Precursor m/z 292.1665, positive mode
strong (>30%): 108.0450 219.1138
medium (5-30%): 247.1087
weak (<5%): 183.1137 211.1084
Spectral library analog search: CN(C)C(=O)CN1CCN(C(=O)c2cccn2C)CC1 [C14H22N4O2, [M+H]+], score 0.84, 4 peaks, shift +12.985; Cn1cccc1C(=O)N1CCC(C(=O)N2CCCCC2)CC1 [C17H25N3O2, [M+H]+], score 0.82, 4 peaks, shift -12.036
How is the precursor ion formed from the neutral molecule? [M+H]+
Formula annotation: C15H21N3O3
Interpreted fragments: 247.1087 C13H15N2O3+, 219.1138 C12H15N2O2+, 108.0450 C6H6NO+
Neutral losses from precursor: C2H7N (dimethylamine or ethylamine) to 247.1087
Canonical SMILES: CN(C)C(=O)C1CC2OCCC2N1C(=O)c1cccn1C
Exam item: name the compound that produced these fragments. (3aS,6aS)-N,N-dimethyl-4-(1-methyl-1H-pyrrole-2-carbonyl)-hexahydro-2H-furo[3,2-b]pyrrole-5-carboxamide
MS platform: Bruker timsTOF Pro 2
Energy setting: 20 eV
Collision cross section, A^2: 162.8
